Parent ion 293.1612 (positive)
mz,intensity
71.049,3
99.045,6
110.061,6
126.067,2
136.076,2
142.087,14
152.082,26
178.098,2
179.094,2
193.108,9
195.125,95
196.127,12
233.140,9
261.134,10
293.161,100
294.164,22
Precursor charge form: [M+H]+. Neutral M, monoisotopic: 292.1535. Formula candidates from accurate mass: C14H20N4O3 (+1.3 ppm), C11H21FN4O4 (-2.6 ppm), C13H25ClN2O3 (-5.0 ppm), C14H20F4N2 (-8.0 ppm), C12H19F3N4O (+9.7 ppm); 14 CHNOPSFCl formulas within 10 ppm. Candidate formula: C14H20N4O3. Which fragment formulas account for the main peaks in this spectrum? 261.134 C13H17N4O2+; 195.125 C9H15N4O+; 193.108 C9H13N4O+; 152.082 C7H10N3O+; 142.087 C7H12NO2+. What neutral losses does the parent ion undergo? CH4O (methanol) to 261.134. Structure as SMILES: COC1CC1C(=O)N1CCN(c2nccn(C)c2=O)CC1. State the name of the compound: rac-3-{4-[(1R,2R)-2-methoxycyclopropanecarbonyl]piperazin-1-yl}-1-methyl-1,2-dihydropyrazin-2-one. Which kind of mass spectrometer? Bruker timsTOF Pro 2. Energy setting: 20 eV. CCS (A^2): 168.5.
